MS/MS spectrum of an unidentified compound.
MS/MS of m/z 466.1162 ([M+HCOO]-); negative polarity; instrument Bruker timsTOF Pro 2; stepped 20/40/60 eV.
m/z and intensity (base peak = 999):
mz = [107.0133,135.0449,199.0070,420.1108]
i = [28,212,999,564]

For [M+HCOO]- the neutral molecule weighs 466.1162 - 44.9982 = 421.1180.
Accurate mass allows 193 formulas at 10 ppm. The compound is C20H23NO7S (-3.6 ppm, 10 rings plus double bonds).
Assign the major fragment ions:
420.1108 C20H22NO7S-, loss of formic acid from the adduct (CH2O2)
199.0070 C8H7O4S-, loss of C13H17NO5
135.0449 C8H7O2-, loss of C13H17NO7S
Compound: COc1ccc(OC)c(CNC(=O)CCS(=O)(=O)c2ccc3c(c2)OCCO3)c1; Formula: C20H23NO7S
